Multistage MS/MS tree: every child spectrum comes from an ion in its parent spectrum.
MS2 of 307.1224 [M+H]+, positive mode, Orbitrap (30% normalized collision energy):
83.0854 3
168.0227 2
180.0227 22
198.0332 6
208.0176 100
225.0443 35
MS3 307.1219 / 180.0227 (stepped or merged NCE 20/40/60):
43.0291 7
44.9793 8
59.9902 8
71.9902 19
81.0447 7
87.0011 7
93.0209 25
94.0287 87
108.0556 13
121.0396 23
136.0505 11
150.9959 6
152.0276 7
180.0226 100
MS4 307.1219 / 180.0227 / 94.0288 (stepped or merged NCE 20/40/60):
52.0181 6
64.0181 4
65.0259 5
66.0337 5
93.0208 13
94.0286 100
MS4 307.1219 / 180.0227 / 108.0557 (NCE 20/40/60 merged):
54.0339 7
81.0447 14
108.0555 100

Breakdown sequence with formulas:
C14H19N4O2S+, minus C7H13NO gives C7H6N3OS+, minus C2OS gives C5H6N3+
Q: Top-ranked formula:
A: C14H18N4O2S
Q: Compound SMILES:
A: NC(=O)CSc1nnc(-c2ccco2)n1C1CCCCC1
Q: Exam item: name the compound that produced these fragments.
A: 2-{[4-cyclohexyl-5-(2-furyl)-4H-1,2,4-triazol-3-yl]sulfanyl}acetamide
